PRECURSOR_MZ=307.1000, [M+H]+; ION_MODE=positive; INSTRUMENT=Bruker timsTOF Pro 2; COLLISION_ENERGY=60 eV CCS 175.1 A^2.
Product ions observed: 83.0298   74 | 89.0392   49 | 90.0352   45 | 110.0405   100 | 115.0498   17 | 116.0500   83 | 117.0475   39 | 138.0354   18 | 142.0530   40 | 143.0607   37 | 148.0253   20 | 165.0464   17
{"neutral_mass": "306.0917", "precursor_ion": "C17H12FN4O+", "fragments": "165.0464 C8H6FN2O+, 143.0607 C9H7N2+, 142.0530 C9H6N2+", "formula": "C17H11FN4O", "rdbe": "14", "groups": "benzene ring, pyrazole, pyrimidine, aryl fluoride", "smiles": "c1c(F)ccc2ncnc(Oc3ccc(-n4cccn4)cc3)c12"}
